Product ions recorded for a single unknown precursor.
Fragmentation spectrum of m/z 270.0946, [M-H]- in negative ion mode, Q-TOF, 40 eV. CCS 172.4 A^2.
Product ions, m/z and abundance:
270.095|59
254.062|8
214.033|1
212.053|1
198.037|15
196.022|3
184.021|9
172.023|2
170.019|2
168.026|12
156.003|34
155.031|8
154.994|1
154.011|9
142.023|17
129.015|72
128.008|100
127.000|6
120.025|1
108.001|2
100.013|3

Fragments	198.037 C9H6F2NO2-; 184.021 C8H4F2NO2-; 168.026 C8H4F2NO-; 156.003 C7H2F2O2-; 154.011 C7H2F2NO-; 142.023 C7H4F2O-; 129.015 C6H3F2O-; 128.008 C6H2F2O-
Formula	C13H15F2NO3
Groups	amide, phenol, benzene ring, aryl fluoride
Smiles	CC1CCOCCN1C(=O)c1cc(F)c(O)c(F)c1
